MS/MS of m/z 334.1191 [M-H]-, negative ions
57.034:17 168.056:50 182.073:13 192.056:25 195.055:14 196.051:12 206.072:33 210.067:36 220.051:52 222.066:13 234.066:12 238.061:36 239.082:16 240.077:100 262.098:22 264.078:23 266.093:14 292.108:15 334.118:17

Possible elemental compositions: C19H17N3O3 (-1.8 ppm), C10H19FN7O3P (-2.2 ppm), C19H20ClF2N (+3.4 ppm), C12H22FN5OS2 (+4.2 ppm); 28 CHNOPSFCl formulas within 5 ppm. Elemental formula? C19H17N3O3. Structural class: Benzodiazines. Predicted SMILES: Cc1ccc(CNc2ncnc3ccc(-c4ccc(CO)o4)cc23)o1. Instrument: Orbitrap ID-X. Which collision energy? 45% (normalized).
